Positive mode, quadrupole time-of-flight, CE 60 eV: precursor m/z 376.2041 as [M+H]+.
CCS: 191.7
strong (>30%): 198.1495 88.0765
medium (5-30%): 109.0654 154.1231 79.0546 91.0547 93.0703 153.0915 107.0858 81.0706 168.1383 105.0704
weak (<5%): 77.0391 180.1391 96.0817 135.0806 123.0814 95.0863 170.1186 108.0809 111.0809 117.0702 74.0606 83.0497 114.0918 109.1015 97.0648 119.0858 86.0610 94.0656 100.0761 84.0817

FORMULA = C20H26FN3O3
PRECURSOR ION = C20H27FN3O3+
FRAGMENTS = 198.1495 C11H20NO2+; 154.1231 C9H16NO+; 88.0765 C4H10NO+
DIAGNOSTIC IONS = 77.0391 = phenyl
SMILES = C1COCCC12CCC(CO)N(Cc1nc(-c3ccc(F)c(C)c3)no1)C2
NAME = (2-{[3-(4-fluoro-3-methylphenyl)-1,2,4-oxadiazol-5-yl]methyl}-9-oxa-2-azaspiro[5.5]undecan-3-yl)methanol
